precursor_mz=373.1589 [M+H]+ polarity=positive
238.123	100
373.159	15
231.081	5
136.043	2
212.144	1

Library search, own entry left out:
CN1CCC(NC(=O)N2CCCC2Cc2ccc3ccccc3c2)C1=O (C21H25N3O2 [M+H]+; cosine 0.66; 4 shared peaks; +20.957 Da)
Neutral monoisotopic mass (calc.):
372.1508
Elemental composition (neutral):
C20H24N2O3S
Main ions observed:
238.123 C16H16NO+
Q: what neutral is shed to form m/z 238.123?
C4H9NO2S
Molecular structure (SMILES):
O=C(NC1CCS(=O)(=O)C1)N1CCCC1Cc1cccc2ccccc12
MS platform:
Bruker timsTOF Pro 2
CE:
20 eV
CCS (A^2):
180.6
